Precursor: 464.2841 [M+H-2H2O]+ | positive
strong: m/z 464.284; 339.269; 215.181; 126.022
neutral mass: 499.2968
formula: C26H45NO6S
np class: Terpenoids > Steroids > Cholane steroids
smiles: CC(CCC(=O)NCCS(=O)(=O)O)C1CCC2C3CCC4CC(O)CCC4(C)C3CC(O)C12C
name: Taurodeoxycholic acid
main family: Hominidae
instrument: Orbitrap ID-X
collision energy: NCE 20
